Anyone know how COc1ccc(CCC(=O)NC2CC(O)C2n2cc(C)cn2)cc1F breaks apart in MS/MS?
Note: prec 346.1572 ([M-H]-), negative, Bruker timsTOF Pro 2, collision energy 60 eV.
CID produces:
{137.041, 100} C8H6FO-
{81.047, 15}
{135.026, 7} C8H4FO-
{164.027, 5}
{110.018, 5}
{162.034, 4}
{187.056, 2}
{163.018, 2}
CCS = 181.9
